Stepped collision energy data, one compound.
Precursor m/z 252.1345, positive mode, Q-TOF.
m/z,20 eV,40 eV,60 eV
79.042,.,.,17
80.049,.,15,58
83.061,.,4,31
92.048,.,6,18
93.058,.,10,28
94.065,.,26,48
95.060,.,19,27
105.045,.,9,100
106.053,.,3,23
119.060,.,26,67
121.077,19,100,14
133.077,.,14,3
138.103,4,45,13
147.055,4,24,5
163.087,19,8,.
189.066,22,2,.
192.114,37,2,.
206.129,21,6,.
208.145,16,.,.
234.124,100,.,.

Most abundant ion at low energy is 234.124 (C12H16N3O2+); at high energy it is 105.045 (C6H5N2+).
ADDUCT	[M+H]+
FRAGMENTS	234.124 C12H16N3O2+, 208.145 C11H18N3O+, 206.129 C11H16N3O+, 192.114 C10H14N3O+, 189.066 C10H9N2O2+, 163.087 C9H11N2O+, 147.055 C8H7N2O+, 138.103 C7H12N3+
FORMULA	C12H17N3O3
SMILES	CCN1C(=O)CCC(C(=O)O)C1c1cnn(C)c1
